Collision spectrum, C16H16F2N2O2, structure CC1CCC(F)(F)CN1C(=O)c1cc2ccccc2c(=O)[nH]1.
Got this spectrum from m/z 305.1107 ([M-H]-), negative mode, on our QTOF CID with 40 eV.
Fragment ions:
INTENSE (30-100%) | 144.046
MODERATE (5-30%) | 115.043, 143.036, 285.106
FAINT (0-5%) | 158.058, 172.041, 187.050, 250.075
CCS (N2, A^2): 246.0
